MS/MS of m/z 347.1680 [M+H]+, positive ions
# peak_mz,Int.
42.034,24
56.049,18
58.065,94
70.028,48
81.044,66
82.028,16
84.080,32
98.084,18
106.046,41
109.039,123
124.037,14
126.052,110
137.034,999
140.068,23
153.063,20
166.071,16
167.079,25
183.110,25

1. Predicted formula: C15H21F3N4O2
2. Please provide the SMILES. CCOc1ncccc1NC(=O)N1CCN(CC(F)(F)F)C(C)C1
3. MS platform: Orbitrap ID-X
4. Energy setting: NCE 60%
